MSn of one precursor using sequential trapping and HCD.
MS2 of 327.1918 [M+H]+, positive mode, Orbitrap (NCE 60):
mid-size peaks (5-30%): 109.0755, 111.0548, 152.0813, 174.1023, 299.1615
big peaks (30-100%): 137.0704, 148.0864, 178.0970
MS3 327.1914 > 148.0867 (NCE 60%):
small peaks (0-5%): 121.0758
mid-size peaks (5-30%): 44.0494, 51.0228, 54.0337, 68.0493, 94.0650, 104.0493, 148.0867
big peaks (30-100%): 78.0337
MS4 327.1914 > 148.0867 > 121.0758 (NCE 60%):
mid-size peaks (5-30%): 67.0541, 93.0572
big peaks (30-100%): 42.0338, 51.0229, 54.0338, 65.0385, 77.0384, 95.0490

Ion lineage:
C17H23N6O+ -(C9H13N3O)-> C8H10N3+ -(CHN)-> C7H9N2+
1. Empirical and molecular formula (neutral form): C17H22N6O
2. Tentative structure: n1cnc(N2CCN(c3cc(C4CCC4)ncn3)CC2)cc1OC
